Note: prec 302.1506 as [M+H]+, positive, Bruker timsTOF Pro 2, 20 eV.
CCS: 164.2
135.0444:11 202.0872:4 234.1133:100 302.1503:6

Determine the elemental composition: C16H19N3O3
Q: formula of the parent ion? C16H20N3O3+
Give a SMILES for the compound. COC1CC(c2ncc[nH]2)N(Cc2cccc3c2OCO3)C1
